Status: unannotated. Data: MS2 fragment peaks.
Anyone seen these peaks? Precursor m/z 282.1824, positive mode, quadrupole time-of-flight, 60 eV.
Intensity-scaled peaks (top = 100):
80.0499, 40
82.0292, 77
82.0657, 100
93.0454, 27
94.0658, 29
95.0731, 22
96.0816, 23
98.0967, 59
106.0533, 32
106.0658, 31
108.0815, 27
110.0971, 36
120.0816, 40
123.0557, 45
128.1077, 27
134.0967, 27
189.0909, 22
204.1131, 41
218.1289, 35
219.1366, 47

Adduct [M+H]+ -> M = 282.1824 - 1.0073 = 281.1751 Da
Formula: C14H23N3O3, +4.2 ppm, RDBE 5 (one of 11 candidates at 10 ppm).
Taking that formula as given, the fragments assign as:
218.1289 C12H16N3O+, loss of C2H8O2
204.1131 C11H14N3O+, loss of C3H10O2
123.0557 C6H7N2O+, loss of C8H17NO2
110.0971 C7H12N+, loss of C7H12N2O3
106.0533 C6H6N2+, loss of C8H18NO3
98.0967 C6H12N+, loss of C8H12N2O3
94.0658 C6H8N+, loss of C8H16N2O3
82.0657 C5H8N+, loss of C9H16N2O3
80.0499 C5H6N+, loss of C9H18N2O3
Here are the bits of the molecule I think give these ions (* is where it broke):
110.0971 *CC1(C)CN(*)CC1C
98.0967 *N1CC(C)C(*)(C)C1
94.0658 *N1CC(C)C(*)(C)C1
Everything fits COCc1nc(OC)cc(N2CC(C)C(C)(CO)C2)n1, a C14H23N3O3 molecule.
